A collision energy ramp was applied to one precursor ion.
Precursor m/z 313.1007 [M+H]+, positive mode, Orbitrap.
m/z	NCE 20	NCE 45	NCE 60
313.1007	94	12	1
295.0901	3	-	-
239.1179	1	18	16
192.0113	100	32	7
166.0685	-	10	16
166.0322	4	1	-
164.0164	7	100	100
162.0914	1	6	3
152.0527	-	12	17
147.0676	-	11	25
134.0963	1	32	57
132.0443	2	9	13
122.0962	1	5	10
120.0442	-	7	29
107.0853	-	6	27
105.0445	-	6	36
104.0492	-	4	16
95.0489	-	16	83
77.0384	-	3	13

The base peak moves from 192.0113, C9H6NO2S+, at the lowest energy to 164.0164, C8H6NOS+, at the highest.
Question: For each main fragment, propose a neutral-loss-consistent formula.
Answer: 192.0113 C9H6NO2S+, 166.0685 C9H12NS+, 164.0164 C8H6NOS+, 152.0527 C8H10NS+, 147.0676 C9H9NO+, 134.0963 C9H12N+, 132.0443 C8H6NO+, 120.0442 C7H6NO+
Question: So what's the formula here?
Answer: C17H16N2O2S
Question: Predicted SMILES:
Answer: Cc1cc(C)cc(NC(=O)CSc2nc3ccccc3o2)c1
Question: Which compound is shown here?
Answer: 2-(1,3-benzoxazol-2-ylsulfanyl)-N-(3,5-dimethylphenyl)acetamide
